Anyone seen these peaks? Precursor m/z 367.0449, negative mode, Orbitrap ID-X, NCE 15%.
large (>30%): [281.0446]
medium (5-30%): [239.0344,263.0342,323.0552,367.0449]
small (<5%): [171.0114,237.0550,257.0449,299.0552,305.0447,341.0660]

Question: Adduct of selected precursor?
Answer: [M-H]-
Question: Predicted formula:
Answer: C19H12O8
Question: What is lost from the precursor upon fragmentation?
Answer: CO2 (carbon dioxide) to 323.0552
Question: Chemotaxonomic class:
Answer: Anthracenes / Anthracenecarboxylic acids and derivatives
Question: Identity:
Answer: Diacerein
Question: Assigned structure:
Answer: CC(=O)Oc1cccc2c1C(=O)c1c(OC(C)=O)cc(C(=O)O)cc1C2=O
